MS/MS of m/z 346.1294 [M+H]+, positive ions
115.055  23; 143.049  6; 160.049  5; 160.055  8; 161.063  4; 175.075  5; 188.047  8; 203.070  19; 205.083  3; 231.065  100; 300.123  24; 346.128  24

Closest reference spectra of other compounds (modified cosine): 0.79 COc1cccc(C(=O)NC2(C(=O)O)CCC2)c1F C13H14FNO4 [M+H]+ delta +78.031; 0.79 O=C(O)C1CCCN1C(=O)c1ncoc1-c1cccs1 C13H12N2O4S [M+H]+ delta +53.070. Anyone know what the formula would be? C18H19NO6. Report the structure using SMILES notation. COc1ccccc1OCc1ccc(C(=O)N2CCCC2C(=O)O)o1. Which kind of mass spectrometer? Bruker timsTOF Pro 2. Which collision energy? 20/40/60 eV combined. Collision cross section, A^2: 181.5.
